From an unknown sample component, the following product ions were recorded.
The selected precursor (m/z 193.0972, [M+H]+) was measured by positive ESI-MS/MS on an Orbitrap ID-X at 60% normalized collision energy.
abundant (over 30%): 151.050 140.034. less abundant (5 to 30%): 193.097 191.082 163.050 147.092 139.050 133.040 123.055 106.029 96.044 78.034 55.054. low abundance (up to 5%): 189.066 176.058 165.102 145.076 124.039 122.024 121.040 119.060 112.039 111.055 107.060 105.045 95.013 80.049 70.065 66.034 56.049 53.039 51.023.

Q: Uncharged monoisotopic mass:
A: 192.0899
Q: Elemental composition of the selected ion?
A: C10H13N2O2+
Q: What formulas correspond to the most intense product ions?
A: 163.050 C8H7N2O2+; 151.050 C7H7N2O2+; 147.092 C9H11N2+; 133.040 C7H5N2O+; 123.055 C6H7N2O+; 106.029 C6H4NO+; 78.034 C5H4N+; 55.054 C4H7+
Q: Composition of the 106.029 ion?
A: C6H4NO+
Q: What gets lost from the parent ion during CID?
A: CH2O2 (formic acid (or H2O + CO)) to 147.092
Q: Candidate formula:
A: C10H12N2O2
Q: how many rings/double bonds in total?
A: 6
Q: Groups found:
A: carboxylic acid, aniline nitrogen, pyridine, pyrrolidine
Q: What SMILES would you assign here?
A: O=C(O)c1ccc(N2CCCC2)nc1
